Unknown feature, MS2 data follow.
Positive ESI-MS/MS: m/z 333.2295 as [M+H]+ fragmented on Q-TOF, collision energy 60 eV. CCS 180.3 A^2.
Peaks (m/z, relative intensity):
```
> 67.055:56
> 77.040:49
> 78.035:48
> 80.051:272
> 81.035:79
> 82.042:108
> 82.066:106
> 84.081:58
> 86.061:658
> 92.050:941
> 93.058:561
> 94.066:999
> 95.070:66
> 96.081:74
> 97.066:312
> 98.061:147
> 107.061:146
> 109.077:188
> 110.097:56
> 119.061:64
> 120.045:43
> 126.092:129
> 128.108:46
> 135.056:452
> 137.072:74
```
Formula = C18H28N4O2
Smiles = COC1CC(CN2CCCC2)N(CC(=O)NCc2cccnc2)C1
